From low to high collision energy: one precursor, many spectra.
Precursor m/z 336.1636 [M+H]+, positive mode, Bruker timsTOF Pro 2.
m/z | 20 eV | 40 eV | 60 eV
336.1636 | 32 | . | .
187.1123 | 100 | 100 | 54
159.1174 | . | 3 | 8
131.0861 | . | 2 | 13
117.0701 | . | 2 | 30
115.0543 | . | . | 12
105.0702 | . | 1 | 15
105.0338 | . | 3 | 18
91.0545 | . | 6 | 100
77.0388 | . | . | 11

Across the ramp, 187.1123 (C13H15O+) is the base peak at the low end and 91.0545 (C7H7+) at the high end.
Q: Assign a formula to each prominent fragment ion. 187.1123 C13H15O+; 131.0861 C10H11+; 117.0701 C9H9+; 115.0543 C9H7+; 105.0702 C8H9+; 105.0338 C7H5O+; 91.0545 C7H7+; 77.0388 C6H5+. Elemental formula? C18H25NO3S. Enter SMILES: CS(=O)(=O)C1CCN(C(=O)c2ccc(C3CCCCC3)cc2)C1.
